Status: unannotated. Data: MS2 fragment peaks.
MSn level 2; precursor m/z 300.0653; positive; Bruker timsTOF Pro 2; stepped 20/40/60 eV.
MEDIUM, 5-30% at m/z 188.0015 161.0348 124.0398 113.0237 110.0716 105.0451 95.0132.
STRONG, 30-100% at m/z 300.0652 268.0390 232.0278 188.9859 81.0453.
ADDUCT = [M+H]+
NEUTRAL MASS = 299.0576
PRECURSOR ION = C11H14N3O5S+
FRAGMENTS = 268.0390 C10H10N3O4S+; 232.0278 C8H10NO5S+; 188.9859 C6H5O5S+
FORMULA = C11H13N3O5S
RDBE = 7
GROUPS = ester; methoxy; sulfonamide; furan; pyrazole
SMILES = c1cc(C(=O)OC)oc1S(=O)(=O)N(C)Cc1cn[nH]c1
